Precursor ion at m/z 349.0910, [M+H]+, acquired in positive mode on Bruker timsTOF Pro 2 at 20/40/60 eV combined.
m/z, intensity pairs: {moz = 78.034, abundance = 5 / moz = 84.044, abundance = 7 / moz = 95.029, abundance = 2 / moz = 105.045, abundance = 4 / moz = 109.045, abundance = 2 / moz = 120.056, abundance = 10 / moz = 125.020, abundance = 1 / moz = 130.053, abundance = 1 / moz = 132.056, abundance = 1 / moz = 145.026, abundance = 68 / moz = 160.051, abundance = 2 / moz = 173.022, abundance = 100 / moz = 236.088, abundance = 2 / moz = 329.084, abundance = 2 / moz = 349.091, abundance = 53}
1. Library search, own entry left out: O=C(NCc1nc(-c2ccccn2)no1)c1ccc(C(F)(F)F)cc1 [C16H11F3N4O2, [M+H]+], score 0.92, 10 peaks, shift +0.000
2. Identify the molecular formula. C16H11F3N4O2
3. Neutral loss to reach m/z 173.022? C8H8N4O
4. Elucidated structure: O=C(NCc1nc(-c2ccccn2)no1)c1cccc(C(F)(F)F)c1
